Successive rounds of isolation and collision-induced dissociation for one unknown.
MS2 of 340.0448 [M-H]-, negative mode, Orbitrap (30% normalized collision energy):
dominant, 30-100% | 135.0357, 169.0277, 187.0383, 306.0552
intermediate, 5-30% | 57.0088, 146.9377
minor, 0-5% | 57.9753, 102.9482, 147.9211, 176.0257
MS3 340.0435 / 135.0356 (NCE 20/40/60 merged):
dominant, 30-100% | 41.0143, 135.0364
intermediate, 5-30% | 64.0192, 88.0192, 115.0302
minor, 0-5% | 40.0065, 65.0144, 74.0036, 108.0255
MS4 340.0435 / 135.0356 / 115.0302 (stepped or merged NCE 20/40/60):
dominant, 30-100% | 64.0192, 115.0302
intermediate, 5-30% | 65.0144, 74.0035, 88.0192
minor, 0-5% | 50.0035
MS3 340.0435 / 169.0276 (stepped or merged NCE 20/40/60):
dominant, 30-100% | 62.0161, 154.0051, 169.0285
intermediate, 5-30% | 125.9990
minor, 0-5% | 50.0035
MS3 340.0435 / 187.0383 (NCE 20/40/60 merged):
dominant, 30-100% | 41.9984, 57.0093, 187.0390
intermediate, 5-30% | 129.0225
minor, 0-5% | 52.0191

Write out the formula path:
C13H12ClFN5OS-, minus C7H6FNOS gives C6H6ClN4-
C13H12ClFN5OS-, minus C7H4FNS gives C6H8ClN4O-
FORMULA	C13H13ClFN5OS
SMILES	Cc1c(Cl)c(C(=O)NNC(=S)Nc2ccc(F)cc2)nn1C
